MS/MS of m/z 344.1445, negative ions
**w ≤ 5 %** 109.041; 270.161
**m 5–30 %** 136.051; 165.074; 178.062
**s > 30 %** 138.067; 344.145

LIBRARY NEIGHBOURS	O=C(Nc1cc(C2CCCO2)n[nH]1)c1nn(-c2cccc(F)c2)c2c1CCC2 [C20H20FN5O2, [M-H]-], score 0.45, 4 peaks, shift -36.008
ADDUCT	[M-H]-
NEUTRAL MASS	345.1511
FORMULA	C18H23N3O2S
SMILES	Cc1cc(=O)[nH]c(CNC(=O)CSc2ccc(C(C)(C)C)cc2)n1
INSTRUMENT	Bruker timsTOF Pro 2
COLLISION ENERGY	20 eV
CCS	183.5
